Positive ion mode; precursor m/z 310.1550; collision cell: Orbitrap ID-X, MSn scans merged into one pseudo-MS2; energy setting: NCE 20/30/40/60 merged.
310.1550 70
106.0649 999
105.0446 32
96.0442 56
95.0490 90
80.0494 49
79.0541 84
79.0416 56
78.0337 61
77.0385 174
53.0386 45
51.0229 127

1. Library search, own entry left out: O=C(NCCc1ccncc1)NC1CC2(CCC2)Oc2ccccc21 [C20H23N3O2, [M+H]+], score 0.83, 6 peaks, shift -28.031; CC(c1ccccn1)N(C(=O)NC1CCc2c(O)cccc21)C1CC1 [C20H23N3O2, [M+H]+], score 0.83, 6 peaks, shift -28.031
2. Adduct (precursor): [M+H]+
3. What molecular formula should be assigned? C18H19N3O2
4. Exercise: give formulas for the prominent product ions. 106.0649 C7H8N+; 80.0494 C5H6N+; 79.0416 C5H5N+; 78.0337 C5H4N+; 77.0385 C6H5+
5. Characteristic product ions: 77.0385 = phenyl
6. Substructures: amide; benzene ring; pyridine; indole
7. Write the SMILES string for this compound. Cn1ccc2c(OCC(=O)NCCc3ccncc3)cccc21
8. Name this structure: EiM08-38373
